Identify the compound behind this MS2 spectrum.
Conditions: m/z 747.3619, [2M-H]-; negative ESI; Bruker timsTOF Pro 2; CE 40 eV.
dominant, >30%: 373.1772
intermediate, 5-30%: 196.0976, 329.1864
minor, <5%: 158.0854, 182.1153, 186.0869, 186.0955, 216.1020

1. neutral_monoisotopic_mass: 374.1842
2. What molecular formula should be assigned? C20H26N2O5
3. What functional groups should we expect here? carboxylic acid; amide; lactam; benzene ring
4. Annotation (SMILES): Cc1cccc(N2CC(C(=O)N(CC(=O)O)C3CCOCC3)CC2=O)c1C
